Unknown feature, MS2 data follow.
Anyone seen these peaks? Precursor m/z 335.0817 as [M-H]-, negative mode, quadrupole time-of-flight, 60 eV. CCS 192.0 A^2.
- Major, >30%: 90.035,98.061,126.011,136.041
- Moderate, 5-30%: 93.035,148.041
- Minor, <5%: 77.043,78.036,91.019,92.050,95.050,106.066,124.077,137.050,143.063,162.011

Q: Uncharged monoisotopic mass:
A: 336.0877
Q: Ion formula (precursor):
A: C16H16ClN2O4-
Q: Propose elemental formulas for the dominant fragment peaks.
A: 148.041 C8H6NO2-; 136.041 C7H6NO2-; 126.011 C6H5ClN-; 98.061 C5H8NO-; 95.050 C6H7O-; 93.035 C6H5O-; 90.035 C6H4N-
Q: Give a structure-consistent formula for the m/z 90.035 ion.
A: C6H4N-
Q: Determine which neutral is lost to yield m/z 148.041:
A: C8H10ClNO2
Q: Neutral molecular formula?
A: C16H17ClN2O4
Q: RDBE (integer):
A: 9
Q: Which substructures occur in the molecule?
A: carboxylic acid; amide; lactam; benzene ring; aryl chloride
Q: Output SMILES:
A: CN(C(=O)C1(C(=O)O)CC1)C1CCN(c2ccccc2Cl)C1=O
